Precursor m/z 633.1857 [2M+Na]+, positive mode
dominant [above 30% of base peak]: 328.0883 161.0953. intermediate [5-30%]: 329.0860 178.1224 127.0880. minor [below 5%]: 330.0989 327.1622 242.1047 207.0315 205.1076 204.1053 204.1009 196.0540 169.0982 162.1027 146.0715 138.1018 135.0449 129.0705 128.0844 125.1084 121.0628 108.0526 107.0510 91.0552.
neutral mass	305.0976
formula	C15H13F2N3O2
groups	amide, benzene ring, pyrazole, aryl fluoride
smiles	O=C(c1cnn(-c2ccc(F)cc2F)c1)N1CCC12COC2
instrument	Bruker timsTOF Pro 2
collision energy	60 eV
ccs	252.0
